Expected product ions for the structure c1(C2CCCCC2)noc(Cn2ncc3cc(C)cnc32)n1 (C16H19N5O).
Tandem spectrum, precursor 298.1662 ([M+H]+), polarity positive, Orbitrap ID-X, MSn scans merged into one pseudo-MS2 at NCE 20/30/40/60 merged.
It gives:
55.0541 (11%) / 65.0385 (31%) / 92.0494 (16%) / 110.0599 (9%) / 119.0602 (12%) / 125.1072 (19%)
146.0711 (100%) / 298.1666 (18%)
